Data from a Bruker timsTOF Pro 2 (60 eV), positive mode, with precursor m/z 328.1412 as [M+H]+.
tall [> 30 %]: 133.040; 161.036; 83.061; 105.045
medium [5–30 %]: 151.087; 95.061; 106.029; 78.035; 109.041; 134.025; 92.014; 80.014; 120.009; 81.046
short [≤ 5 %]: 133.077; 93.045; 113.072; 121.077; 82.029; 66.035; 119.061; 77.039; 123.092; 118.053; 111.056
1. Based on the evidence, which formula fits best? C16H17N5O3
2. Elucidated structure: Cc1noc2ncc(C(=O)NC3CCOC3c3ccnn3C)cc12
